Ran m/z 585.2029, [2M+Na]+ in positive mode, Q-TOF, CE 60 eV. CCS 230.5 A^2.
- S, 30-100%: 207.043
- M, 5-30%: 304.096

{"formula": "C14H16FNO4", "precursor_ion": "C28H32F2N2NaO8+", "smiles": "Fc1ccc(C)cc1OCC(=O)N(CC(=O)O)C1CC1"}
